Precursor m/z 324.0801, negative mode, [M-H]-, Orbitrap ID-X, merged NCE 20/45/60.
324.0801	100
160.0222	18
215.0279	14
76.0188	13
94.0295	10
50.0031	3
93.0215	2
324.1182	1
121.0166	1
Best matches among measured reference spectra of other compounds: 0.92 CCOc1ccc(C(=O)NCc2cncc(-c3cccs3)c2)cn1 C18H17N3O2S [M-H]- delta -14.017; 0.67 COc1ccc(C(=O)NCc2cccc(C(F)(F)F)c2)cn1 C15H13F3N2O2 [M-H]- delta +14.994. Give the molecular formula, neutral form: C17H15N3O2S. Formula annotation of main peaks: 215.0279 C11H7N2OS-; 160.0222 C9H6NS-; 76.0188 C5H2N-. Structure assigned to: 6-methoxy-N-((2-(thiophen-2-yl)pyridin-4-yl)methyl)nicotinamide. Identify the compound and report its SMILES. c1c(CNC(=O)c2ccc(OC)nc2)ccnc1-c1cccs1.
